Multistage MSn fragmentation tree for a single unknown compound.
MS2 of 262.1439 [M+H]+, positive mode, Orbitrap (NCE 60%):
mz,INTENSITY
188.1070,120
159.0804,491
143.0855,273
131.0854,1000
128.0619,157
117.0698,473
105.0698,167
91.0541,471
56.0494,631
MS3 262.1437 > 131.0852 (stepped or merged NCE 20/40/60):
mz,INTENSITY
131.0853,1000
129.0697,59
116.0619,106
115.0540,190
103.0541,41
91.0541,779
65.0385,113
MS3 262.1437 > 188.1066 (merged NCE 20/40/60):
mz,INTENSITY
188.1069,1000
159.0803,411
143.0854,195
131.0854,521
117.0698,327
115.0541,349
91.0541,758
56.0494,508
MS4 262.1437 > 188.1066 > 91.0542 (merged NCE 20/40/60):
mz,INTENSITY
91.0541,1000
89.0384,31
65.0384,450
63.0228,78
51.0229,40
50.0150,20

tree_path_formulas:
C15H20NO3+ -(C5H9NO3)-> C10H11+
C15H20NO3+ -(C3H6O2)-> C12H14NO+ -(C5H7NO)-> C7H7+
1. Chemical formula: C15H19NO3
2. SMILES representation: CCOC(=O)CN1C(=O)CC(c2ccccc2)C1C
